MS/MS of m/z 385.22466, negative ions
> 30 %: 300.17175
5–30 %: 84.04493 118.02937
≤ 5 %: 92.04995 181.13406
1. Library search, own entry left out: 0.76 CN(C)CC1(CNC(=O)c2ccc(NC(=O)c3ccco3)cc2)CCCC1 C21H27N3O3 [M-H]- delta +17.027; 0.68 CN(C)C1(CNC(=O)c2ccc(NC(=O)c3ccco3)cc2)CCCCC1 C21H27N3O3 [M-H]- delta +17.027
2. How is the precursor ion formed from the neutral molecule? [M-H]-
3. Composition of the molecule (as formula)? C21H30N4O3
4. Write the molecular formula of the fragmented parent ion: C21H29N4O3-
5. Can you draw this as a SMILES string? C(=O)(CCN1CCCC1=O)N(C)CC1CCN(C(=O)Nc2ccccc2)CC1
6. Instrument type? Orbitrap ID-X
7. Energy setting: NCE 30
